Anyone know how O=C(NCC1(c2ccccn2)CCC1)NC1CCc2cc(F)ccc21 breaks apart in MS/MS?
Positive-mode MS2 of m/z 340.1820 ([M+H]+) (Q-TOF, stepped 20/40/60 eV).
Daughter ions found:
189.103 100 C11H13N2O+
146.097 46 C10H12N+
135.061 46 C9H8F+
118.065 26 C8H8N+
163.124 25
117.058 18 C8H7N+
115.055 11 C9H7+
161.071 11 C9H9N2O+
